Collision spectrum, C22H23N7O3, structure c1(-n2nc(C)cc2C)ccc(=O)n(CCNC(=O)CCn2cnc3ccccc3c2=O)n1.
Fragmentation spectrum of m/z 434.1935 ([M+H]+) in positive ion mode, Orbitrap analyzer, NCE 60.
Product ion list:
# Peak m/z,Relative,ion
147.055,100.0,C8H7N2O+
98.060,45.0,C5H8NO+
217.109,40.4,C11H13N4O+
55.018,25.8,C3H3O+
191.093,9.5,C9H11N4O+
97.076,4.0,C5H9N2+
201.066,3.3,C11H9N2O2+
183.055,2.9,C11H7N2O+
